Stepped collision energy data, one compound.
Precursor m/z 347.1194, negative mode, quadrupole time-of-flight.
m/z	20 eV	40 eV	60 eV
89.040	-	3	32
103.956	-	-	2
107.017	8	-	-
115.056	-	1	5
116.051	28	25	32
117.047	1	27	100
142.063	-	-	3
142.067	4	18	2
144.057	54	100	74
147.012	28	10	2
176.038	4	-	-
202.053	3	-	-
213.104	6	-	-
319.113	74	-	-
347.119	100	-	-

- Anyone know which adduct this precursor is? [M-H]-
- What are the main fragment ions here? 147.012 C5H7O3S-, 144.057 C8H6N3-
- MolecularFormula: C16H20N4O3S
- 2D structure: CC(C)S(=O)(=O)CC(=O)N1CC(n2cc(-c3ccccc3)nn2)C1
- Chemical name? 1-[3-(4-phenyl-1H-1,2,3-triazol-1-yl)azetidin-1-yl]-2-(propane-2-sulfonyl)ethan-1-one
